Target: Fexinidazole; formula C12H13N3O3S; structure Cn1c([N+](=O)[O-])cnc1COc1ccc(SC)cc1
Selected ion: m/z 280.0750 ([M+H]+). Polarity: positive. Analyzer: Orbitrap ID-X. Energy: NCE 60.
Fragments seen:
large (30-100%): 43.0178,55.0415,111.0426 [C4H5N3O+],125.0054 [C6H5OS+],140.0290 [C7H8OS+]
medium (5-30%): 42.0338,68.0493,95.0602 [C5H7N2+]
